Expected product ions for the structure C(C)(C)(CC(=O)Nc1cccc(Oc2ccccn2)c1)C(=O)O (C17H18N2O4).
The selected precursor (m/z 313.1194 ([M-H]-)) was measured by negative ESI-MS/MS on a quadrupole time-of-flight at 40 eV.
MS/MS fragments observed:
over 30%: 94.030; 185.072
5 to 30%: 83.051; 127.040; 144.046; 269.129
up to 5%: 90.035; 109.031
